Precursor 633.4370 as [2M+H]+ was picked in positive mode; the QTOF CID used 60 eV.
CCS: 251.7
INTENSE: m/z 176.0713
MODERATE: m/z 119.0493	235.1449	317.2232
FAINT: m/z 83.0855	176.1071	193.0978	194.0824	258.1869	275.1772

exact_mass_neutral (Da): 316.2151. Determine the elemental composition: C19H28N2O2. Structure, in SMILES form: CC(=O)NCc1cccc(C(=O)N(C(C)C)C2CC(C)(C)C2)c1.
